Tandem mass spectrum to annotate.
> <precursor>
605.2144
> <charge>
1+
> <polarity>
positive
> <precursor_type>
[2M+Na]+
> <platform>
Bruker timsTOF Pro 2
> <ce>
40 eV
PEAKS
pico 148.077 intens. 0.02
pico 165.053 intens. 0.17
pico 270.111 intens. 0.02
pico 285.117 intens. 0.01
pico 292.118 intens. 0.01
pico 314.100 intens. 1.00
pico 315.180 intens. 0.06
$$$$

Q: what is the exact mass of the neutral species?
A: 291.1107
Q: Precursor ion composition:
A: C30H34N2NaO10+
Q: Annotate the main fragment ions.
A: 314.100 C15H17NNaO5+
Q: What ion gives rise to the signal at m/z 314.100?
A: C15H17NNaO5+
Q: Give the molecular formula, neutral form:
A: C15H17NO5
Q: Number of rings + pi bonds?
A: 8
Q: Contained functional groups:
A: carboxylic acid, amide, furan
Q: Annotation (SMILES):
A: O=C(O)C1c2ccoc2CCN1C(=O)C1CC2CCC1O2
